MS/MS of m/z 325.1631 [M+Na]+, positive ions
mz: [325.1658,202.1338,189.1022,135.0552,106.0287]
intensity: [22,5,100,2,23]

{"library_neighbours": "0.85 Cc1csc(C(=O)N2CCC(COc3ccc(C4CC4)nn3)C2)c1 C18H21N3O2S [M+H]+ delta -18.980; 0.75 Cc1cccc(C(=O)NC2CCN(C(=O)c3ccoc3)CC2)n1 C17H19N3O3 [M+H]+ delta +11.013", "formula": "C16H22N4O2", "precursor_ion": "C16H22N4NaO2+", "fragments": "202.1338 C12H16N3+; 189.1022 C11H13N2O+; 106.0287 C6H4NO+", "instrument": "Orbitrap ID-X", "collision_energy": "NCE 20%"}
